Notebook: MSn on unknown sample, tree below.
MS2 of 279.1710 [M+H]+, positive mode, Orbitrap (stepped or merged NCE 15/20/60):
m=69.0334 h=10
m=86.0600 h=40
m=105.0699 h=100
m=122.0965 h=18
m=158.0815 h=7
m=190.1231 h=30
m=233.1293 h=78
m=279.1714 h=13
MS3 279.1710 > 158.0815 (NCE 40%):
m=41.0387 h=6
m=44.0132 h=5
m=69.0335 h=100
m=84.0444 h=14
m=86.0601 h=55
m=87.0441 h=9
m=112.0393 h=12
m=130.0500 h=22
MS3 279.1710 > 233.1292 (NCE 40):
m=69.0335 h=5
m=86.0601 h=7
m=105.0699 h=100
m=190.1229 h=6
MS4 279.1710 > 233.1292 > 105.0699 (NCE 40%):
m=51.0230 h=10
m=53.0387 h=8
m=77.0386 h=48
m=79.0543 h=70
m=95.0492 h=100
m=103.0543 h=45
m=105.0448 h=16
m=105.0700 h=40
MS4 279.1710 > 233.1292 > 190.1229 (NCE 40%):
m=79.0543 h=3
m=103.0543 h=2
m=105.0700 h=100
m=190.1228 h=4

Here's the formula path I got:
C15H23N2O3+ -(C8H11N)-> C7H12NO3+
C15H23N2O3+ -(C2H6O)-> C13H17N2O2+ -(C5H8N2O2)-> C8H9+
C15H23N2O3+ -(C2H6O)-> C13H17N2O2+ -(CHNO)-> C12H16NO+
Formula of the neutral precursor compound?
C15H22N2O3
Name:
santacruzamate A
Structure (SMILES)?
CCOC(=O)NCCCC(=O)NCCc1ccccc1
